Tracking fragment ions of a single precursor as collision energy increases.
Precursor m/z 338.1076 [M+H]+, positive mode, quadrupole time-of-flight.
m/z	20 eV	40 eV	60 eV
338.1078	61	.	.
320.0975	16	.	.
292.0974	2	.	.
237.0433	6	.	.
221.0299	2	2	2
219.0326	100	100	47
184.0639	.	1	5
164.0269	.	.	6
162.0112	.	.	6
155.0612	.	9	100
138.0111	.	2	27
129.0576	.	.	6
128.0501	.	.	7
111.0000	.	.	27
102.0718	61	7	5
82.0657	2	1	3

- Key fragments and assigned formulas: 320.0975 C16H16ClFN3O+; 111.0000 C6H4Cl+; 102.0718 C5H9FN+
- MolecularFormula: C16H17ClFN3O2
- Elucidated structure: Cc1cn(-c2ccccc2Cl)nc1C(=O)N1CC(F)CC1CO
- Name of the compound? [(2S,4S)-1-[1-(2-chlorophenyl)-4-methyl-1H-pyrazole-3-carbonyl]-4-fluoropyrrolidin-2-yl]methanol
